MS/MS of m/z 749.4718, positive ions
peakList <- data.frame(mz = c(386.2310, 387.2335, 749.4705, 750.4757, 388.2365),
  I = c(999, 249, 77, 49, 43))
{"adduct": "[2M+Na]+", "formula": "C21H33NO4", "rdbe": "6", "instrument": "Bruker timsTOF Pro 2", "collision_energy": "20/40/60 eV combined", "ccs": "291.6"}
